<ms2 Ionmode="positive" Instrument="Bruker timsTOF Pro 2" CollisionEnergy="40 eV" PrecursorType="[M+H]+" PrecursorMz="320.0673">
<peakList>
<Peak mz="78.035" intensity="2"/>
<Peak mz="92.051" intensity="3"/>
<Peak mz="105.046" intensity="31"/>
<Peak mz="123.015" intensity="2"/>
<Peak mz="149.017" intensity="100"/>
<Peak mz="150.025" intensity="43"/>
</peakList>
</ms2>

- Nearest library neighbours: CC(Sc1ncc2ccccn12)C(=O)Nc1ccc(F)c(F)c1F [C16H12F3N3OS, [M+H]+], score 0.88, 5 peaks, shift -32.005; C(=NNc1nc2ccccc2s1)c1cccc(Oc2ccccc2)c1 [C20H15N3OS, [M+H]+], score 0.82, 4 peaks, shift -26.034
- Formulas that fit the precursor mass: C15H11F2N3OS (+2.9 ppm), C7H15F2N5O3S2 (+5.0 ppm), C9H11ClF5N5 (-7.2 ppm); 72 CHNOPSFCl formulas within 10 ppm
- Predicted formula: C15H11F2N3OS
- Can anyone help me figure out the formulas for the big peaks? 150.025 C7H6N2S+
- How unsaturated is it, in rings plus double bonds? 11
- Best-matching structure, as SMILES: O=C(CSc1ncc2ccccn12)Nc1ccc(F)c(F)c1
